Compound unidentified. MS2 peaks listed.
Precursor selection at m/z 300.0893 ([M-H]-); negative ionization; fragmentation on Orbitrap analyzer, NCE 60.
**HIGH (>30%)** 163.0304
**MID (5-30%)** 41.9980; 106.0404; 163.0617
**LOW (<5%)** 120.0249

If [M-H]- is correct, the neutral compound is 300.0893 + 1.0073 = 301.0966 Da.
Formula: C14H12FN5O2, -3.1 ppm, RDBE 11 (one of 17 candidates at 5 ppm).
Explained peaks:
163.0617 C7H7N4O-, loss of C7H4FNO
120.0249 C7H3FN-, loss of C7H8N4O2
41.9980 CNO-, loss of C13H11FN4O; cyanate
Taken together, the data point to Cc1cc(-c2nnc(NC(=O)c3ccc(F)cc3)o2)n(C)n1 (C14H12FN5O2).
